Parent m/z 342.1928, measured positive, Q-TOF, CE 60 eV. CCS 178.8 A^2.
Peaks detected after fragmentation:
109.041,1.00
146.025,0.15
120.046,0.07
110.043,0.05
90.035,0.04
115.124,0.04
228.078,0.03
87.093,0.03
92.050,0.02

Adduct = [M+H]+
Neutral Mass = 341.1852
Fragments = 146.025 C8H4NO2+; 120.046 C7H6NO+; 115.124 C6H15N2+; 109.041 C5H5N2O+; 90.035 C6H4N+
Formula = C18H23N5O2
Groups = amide; tertiary amine; benzene ring; pyrazole
Smiles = Cc1cc(C(=O)Nc2ccccc2C(=O)N2CCCN(C)CC2)[nH]n1
Name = 3-methyl-N-[2-(4-methyl-1,4-diazepane-1-carbonyl)phenyl]-1H-pyrazole-5-carboxamide
